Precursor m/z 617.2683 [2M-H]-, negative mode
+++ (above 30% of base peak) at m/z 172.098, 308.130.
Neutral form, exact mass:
309.1376
Best-fit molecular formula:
C16H20FNO4
Which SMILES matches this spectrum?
O=C(O)CCN(C(=O)Cc1ccccc1F)C1CCOCC1
MS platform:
Bruker timsTOF Pro 2
Energy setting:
20/40/60 eV combined
CCS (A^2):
242.4
